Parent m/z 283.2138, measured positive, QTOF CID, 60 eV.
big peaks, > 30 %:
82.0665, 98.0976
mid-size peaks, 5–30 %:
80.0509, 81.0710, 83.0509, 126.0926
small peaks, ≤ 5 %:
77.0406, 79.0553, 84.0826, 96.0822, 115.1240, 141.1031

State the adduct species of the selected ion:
[M+H]+
What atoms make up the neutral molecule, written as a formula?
C14H26N4O2
State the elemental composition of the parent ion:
C14H27N4O2+
Annotate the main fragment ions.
98.0976 C6H12N+; 83.0509 C5H7O+; 82.0665 C5H8N+; 81.0710 C6H9+; 80.0509 C5H6N+
Functional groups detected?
amide, secondary amine, urea, piperidine
In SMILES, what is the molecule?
NC(=O)NCC1CCCCN1C(=O)CC1CCNCC1
